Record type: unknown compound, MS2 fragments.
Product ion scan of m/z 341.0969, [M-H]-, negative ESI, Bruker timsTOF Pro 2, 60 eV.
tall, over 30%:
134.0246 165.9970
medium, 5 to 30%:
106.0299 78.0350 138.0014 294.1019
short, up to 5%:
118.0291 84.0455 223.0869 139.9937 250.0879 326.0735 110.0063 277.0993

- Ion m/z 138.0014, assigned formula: C6H4NOS-
- What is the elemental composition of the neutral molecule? C18H18N2O3S
- Functional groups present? amide; lactam; benzene ring
- Annotated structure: CS(=O)c1ccc(NC(=O)c2cccc(N3CCCC3=O)c2)cc1
